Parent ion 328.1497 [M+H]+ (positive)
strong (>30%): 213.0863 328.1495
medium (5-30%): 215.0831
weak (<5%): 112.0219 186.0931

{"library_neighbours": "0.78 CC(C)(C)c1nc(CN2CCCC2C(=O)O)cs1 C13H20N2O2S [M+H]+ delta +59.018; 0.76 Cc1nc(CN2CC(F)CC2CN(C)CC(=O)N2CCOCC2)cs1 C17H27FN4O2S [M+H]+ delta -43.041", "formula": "C15H22FN3O2S", "precursor_ion": "C15H23FN3O2S+", "fragments": "213.0863 C10H14FN2S+", "smiles": "Cc1nc(CN2CC(F)CC2CN(C)C2CCOC2=O)cs1", "instrument": "Bruker timsTOF Pro 2", "collision_energy": "20 eV", "ccs": "169.9"}
